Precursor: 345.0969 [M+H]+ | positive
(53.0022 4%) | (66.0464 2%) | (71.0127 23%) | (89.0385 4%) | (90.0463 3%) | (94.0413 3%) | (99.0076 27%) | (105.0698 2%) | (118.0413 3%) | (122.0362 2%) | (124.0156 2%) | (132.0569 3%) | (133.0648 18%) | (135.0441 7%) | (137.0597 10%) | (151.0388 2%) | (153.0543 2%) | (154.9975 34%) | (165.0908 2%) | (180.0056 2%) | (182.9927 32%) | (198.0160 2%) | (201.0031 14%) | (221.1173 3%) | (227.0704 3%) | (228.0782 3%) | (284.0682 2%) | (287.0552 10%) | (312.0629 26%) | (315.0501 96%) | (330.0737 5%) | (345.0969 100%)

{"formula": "C18H16O7", "np_class": "Shikimates and Phenylpropanoids; Flavonoids", "name": "Nevadensin", "smiles": "COc1ccc(-c2cc(=O)c3c(O)c(OC)c(O)c(OC)c3o2)cc1", "reported_from": "Mentha x piperita, Limnophila geoffrayi and others", "instrument": "Orbitrap ID-X, MSn scans merged into one pseudo-MS2", "collision_energy": "merged NCE 20/40/45/60"}
